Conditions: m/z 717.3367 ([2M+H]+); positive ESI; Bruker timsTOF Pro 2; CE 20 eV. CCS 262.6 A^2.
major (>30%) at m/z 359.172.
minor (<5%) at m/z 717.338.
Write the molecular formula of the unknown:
C18H22N4O4
